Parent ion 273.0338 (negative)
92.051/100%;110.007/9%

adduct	[M-H]-
formula	C13H10N2O3S
precursor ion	C13H9N2O3S-
fragments	110.007 C5H4NS-
smiles	c1cc(Sc2ncccc2C(N)=O)ccc1C(=O)O
instrument	Bruker timsTOF Pro 2
collision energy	60 eV
ccs	157.7
